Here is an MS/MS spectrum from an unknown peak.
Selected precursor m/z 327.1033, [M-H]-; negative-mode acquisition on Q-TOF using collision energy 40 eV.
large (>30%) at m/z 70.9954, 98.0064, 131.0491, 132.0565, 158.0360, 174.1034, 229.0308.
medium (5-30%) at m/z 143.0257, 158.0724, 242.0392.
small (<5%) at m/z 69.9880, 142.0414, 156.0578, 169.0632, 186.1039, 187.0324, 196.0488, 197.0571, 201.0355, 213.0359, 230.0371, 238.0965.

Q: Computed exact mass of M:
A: 328.1106
Q: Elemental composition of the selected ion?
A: C15H15N6OS-
Q: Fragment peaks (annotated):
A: 187.0324 C10H7N2S-; 158.0724 C9H8N3-; 98.0064 C4H4NS-
Q: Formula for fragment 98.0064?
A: C4H4NS-
Q: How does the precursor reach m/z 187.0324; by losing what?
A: C5H8N4O
Q: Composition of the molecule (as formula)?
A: C15H16N6OS
Q: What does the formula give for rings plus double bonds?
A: 11
Q: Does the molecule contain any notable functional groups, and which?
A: amide, benzene ring, thiazole
Q: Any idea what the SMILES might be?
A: Cc1ncsc1C(=O)Nc1ccccc1-c1nnnn1C(C)C
